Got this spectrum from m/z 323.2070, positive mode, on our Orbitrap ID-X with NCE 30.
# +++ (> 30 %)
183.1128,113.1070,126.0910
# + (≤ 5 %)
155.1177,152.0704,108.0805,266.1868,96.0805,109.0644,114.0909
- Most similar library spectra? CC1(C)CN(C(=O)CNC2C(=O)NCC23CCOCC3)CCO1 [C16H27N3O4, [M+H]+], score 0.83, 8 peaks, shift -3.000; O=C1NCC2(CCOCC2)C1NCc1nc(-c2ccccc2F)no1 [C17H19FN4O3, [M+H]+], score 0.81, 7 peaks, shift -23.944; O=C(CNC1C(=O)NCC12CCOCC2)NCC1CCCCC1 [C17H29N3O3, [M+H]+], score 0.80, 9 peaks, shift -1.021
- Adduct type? [M+H]+
- Which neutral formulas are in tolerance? C10H27N8O2P (+0.8 ppm), C15H30O7 (+1.8 ppm), C16H26N4O3 (-2.4 ppm), C16H29ClF2N2 (+3.1 ppm); 9 CHNOPSFCl formulas within 5 ppm
- Predicted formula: C16H26N4O3
- Report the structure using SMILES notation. CC(C)CCc1noc(CNC2C(=O)NCC23CCOCC3)n1
